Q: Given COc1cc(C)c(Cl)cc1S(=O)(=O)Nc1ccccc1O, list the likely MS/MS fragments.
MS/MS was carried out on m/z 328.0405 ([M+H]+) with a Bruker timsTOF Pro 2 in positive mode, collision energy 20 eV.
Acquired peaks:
  108.045|14% [C6H6NO+]
  109.053|100% [C6H7NO+]
  124.040|2%
  172.007|6% [C6H6NO3S+]
  218.988|7% [C8H8ClO3S+]
